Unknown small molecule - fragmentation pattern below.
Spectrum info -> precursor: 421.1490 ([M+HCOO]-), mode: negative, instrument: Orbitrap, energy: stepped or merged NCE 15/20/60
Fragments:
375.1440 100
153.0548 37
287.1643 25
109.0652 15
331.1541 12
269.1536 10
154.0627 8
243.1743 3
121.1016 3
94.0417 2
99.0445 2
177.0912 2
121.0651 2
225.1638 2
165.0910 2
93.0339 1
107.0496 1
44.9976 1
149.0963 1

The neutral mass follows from [M+HCOO]- as 421.1490 - 44.9982 = 376.1508 Da.
With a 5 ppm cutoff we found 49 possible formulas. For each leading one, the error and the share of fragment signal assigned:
C14H25N4O6P -1.0 ppm, 100%
C14H25FN6OS2 -1.9 ppm, 100%
C20H24O7 -3.7 ppm, 100%
Tied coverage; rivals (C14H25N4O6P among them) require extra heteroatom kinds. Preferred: C20H24O7, -3.7 ppm, RDBE 9.
Subformula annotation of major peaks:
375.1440 C20H23O7-, loss of formic acid from the adduct (CH2O2)
331.1541 C19H23O5-, loss of C2H2O4
287.1643 C18H23O3-, loss of C3H2O6
153.0548 C8H9O3-, loss of C13H16O6
109.0652 C7H9O-, loss of C14H16O8
Answer: Demethoxydeacetoxypseudolaric acid b; C20H24O7; C1=C(C(=O)O)CCC2(O)C3CCC2(C1)C(=O)OC3(C)C=CC=C(C)C(=O)O
Compound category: Lipids and lipid-like molecules > Prenol lipids
